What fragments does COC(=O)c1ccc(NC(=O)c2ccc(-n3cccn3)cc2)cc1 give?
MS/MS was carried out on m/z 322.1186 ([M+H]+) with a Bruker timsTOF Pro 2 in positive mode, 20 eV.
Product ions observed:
```
322.119 / 100 (C18H16N3O3+)
290.093 / 66 (C17H12N3O2+)
278.129 / 4 (C17H16N3O+)
246.104 / 4 (C16H12N3+)
171.056 / 71 (C10H7N2O+)
145.076 / 4 (C9H9N2+)
```
Collision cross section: 181.7
